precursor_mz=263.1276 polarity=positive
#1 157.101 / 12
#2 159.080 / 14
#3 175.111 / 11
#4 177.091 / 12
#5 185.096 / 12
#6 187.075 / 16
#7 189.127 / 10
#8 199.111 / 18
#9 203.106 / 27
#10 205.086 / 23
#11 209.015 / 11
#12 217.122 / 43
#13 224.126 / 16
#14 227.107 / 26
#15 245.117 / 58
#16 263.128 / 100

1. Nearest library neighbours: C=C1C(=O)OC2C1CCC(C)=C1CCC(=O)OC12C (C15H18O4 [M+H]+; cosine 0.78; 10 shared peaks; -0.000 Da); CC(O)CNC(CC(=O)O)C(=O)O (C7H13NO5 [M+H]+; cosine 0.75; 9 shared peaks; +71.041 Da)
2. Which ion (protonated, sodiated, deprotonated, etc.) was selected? [M+H-H2O]+
3. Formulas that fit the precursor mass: C15H20O5 (-0.7 ppm), C11H16F4N4 (-0.8 ppm), C9H21N4O4P (+3.0 ppm), C16H24S2 (-3.8 ppm), C12H21FO6 (-4.7 ppm); 12 CHNOPSFCl formulas within 5 ppm
4. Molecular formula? C15H20O5
5. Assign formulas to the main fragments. 245.117 C15H17O3+; 227.107 C15H15O2+; 217.122 C14H17O2+; 205.086 C12H13O3+; 203.106 C13H15O2+
6. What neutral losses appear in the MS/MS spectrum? H2O (water) to 245.117; H4O2 (two waters) to 227.107; CH2O2 (formic acid (or H2O + CO)) to 217.122
7. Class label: Lipids and lipid-like molecules / Prenol lipids
8. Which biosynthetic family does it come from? Terpenoids > Sesquiterpenoids
9. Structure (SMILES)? C=C1C(=O)OC2OC3(C)CCC4C(C)CCC1C24OO3
10. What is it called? Artemisitene
11. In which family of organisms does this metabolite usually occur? Asteraceae
12. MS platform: Orbitrap ID-X
13. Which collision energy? NCE 15%
